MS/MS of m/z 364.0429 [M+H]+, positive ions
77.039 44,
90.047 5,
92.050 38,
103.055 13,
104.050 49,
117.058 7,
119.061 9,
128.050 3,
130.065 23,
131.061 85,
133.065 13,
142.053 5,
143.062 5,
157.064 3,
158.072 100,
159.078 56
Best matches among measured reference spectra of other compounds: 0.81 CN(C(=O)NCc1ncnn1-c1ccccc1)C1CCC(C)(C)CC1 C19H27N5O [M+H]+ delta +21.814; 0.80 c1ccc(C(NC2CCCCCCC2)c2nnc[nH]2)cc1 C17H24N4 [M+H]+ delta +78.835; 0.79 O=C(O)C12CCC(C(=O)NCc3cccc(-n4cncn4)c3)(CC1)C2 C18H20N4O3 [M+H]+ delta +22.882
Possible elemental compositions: C12H11F6NO3S (-2.1 ppm), C15H13N3O4S2 (+2.4 ppm), C10H20Cl2N3O3PS (+4.5 ppm), C14H9N3O9 (+4.8 ppm); 138 CHNOPSFCl formulas within 10 ppm
Molecular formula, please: C15H13N3O4S2
Exercise: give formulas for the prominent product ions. 158.072 C9H8N3+, 143.062 C9H7N2+, 77.039 C6H5+
Enter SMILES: c1(C(=O)O)sc(S(=O)(=O)Nc2ccn(-c3ccccc3)n2)cc1C
Best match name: 3-methyl-5-[(1-phenyl-1H-pyrazol-3-yl)sulfamoyl]thiophene-2-carboxylic acid
MS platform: Bruker timsTOF Pro 2
Which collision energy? 60 eV
CCS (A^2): 182.6
